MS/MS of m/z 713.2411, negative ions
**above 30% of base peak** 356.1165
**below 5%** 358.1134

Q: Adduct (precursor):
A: [2M-H]-
Q: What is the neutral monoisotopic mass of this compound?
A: 357.1244
Q: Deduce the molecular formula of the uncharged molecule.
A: C19H20ClN3O2
Q: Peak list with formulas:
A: 356.1165 C19H19ClN3O2-
Q: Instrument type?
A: Bruker timsTOF Pro 2
Q: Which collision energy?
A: 20 eV
Q: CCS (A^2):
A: 256.9
